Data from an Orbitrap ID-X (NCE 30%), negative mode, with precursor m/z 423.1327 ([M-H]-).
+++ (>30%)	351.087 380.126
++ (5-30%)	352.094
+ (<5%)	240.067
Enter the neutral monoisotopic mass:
424.1401
Calculated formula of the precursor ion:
C20H24ClN2O6-
Identify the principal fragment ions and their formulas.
380.126 C19H23ClNO5-; 352.094 C17H19ClNO5-
The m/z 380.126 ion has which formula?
C19H23ClNO5-
What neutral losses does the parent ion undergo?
CHNO (isocyanic acid) to 380.126
Neutral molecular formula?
C20H25ClN2O6
How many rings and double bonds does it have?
9
What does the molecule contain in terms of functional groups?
ester, phenol, urea, benzene ring, aryl chloride
Deduced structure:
CCOc1cc(C2NC(=O)N(C)C(C)=C2C(=O)OCC2CCCO2)cc(Cl)c1O
